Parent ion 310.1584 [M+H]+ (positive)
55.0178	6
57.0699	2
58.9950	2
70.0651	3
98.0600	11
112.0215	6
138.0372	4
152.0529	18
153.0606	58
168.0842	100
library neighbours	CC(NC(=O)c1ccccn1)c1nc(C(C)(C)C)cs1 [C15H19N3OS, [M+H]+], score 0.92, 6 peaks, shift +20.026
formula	C15H23N3O2S
groups	amide, lactam, thiazole
smiles	N(C(=O)C1CCCC(=O)N1)C(C)c1nc(C(C)(C)C)cs1
name	(2R)-N-[1-(4-tert-butyl-1,3-thiazol-2-yl)ethyl]-6-oxopiperidine-2-carboxamide
instrument	Orbitrap ID-X
collision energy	NCE 60
